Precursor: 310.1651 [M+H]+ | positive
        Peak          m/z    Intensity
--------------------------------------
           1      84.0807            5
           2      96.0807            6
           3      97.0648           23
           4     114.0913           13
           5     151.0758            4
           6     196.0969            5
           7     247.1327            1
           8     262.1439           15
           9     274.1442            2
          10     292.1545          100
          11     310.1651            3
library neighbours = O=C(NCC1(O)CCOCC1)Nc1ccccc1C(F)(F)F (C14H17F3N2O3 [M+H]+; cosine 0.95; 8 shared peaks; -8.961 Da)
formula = C16H23NO5
neutral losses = H2O (water) to 292.1545
smiles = COc1ccc(CC(=O)NCC2(O)CCOCC2)cc1OC
instrument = Orbitrap ID-X
collision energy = 15% (normalized)
